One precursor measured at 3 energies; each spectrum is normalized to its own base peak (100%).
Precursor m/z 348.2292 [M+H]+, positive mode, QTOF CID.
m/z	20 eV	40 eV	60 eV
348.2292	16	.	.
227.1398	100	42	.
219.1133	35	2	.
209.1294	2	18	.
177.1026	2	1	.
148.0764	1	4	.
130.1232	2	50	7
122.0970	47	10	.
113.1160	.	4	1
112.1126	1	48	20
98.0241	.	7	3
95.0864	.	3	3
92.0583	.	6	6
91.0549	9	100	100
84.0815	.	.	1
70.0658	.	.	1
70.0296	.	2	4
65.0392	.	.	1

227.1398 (C11H19N2O3+) is most intense at low collision energy but is overtaken by 91.0549 (C7H7+) at high collision energy.
1. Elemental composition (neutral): C19H29N3O3
2. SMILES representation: CC1CN(C(=O)CCNC(=O)N(C)Cc2ccccc2)CC(C)(C)O1
